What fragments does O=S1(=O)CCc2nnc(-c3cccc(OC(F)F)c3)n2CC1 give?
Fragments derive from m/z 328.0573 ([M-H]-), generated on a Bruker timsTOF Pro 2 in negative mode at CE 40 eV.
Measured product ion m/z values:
<mzs>63.963 64.972 90.986 140.051 168.045 168.056 186.068 216.059 218.074 234.048 236.065 238.080</mzs>
<intensities>13.7 5.0 71.4 11.4 2.1 11.4 2.7 34.8 5.3 5.5 100.0 8.5</intensities>
